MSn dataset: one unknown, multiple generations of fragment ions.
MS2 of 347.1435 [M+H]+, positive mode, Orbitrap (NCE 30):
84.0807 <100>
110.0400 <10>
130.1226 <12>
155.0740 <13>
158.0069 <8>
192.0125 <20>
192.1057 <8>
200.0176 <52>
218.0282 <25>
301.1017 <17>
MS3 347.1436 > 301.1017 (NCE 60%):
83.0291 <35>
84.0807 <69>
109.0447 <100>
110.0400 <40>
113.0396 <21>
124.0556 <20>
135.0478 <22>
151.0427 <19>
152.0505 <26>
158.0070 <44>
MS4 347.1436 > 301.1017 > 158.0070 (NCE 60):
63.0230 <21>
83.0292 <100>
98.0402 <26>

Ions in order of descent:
C15H24FN2O4S+ -(C2H6O)-> C13H18FN2O3S+ -(C7H13NO2)-> C6H5FNOS+
Formula: C15H23FN2O4S
Smiles: C(O)CNc1ccc(F)cc1S(=O)(=O)N1CCCC(OCC)C1
